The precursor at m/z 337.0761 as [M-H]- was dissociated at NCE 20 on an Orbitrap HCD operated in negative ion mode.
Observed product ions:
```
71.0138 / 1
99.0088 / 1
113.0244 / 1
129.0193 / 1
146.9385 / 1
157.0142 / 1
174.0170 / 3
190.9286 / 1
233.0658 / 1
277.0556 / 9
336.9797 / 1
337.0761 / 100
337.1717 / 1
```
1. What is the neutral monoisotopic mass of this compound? 338.0849
2. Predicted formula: C12H18O11
3. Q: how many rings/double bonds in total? 4
4. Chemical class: Fatty acyl glycosides
5. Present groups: lactone; alcohol; glycoside
6. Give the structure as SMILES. O=C1OC(C(O)CO)C(O)=C1OC1OC(CO)C(O)C(O)C1O
7. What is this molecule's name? ascorbyl glucoside
8. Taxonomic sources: Lycium barbarum
